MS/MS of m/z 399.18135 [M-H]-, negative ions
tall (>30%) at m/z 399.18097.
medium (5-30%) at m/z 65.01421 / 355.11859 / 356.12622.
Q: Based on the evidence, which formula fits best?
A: C24H24N4O2
Q: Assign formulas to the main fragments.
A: 356.12622 C21H16N4O2-, 355.11859 C21H15N4O2-, 65.01421 C3HN2-
Q: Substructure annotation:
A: alcohol, nitrile, benzene ring, pyrazole
Q: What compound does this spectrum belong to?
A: SHIN1
Q: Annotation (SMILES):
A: Cc1[nH]nc2c1C(c1cc(CO)cc(-c3ccccc3)c1)(C(C)C)C(C#N)=C(N)O2
Q: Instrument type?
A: Orbitrap ID-X
Q: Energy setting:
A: 20% (normalized)
